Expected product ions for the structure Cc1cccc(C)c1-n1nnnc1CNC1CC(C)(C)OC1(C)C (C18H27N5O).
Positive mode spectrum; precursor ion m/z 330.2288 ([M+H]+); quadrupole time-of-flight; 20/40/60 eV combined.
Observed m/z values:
# peak_mz  rel_int  ion
98.0967  15  C6H12N+
109.1014  15  C8H13+
130.0656  18
138.1281  18  C9H16N+
156.1388  22  C9H18NO+
159.0941  16
204.1251  18  C10H14N5+
216.1502  100
217.1485  22
272.2129  16
302.2236  89
330.2292  16  C18H28N5O+
